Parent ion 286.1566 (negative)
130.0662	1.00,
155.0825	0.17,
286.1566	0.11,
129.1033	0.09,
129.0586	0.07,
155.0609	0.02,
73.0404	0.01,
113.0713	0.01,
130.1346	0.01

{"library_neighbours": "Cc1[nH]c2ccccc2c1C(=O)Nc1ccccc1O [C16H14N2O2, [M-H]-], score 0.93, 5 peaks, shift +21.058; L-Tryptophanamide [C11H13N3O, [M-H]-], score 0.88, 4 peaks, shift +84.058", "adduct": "[M-H]-", "formula": "C16H21N3O2", "precursor_ion": "C16H20N3O2-", "fragments": "155.0825 C7H11N2O2-, 130.0662 C9H8N-, 129.1033 C6H13N2O-", "rdbe": "8", "smiles": "CC(C)(C)NC(=O)CNC(=O)c1c(C)[nH]c2ccccc12", "instrument": "Bruker timsTOF Pro 2", "collision_energy": "stepped 20/40/60 eV", "ccs": "172.5"}
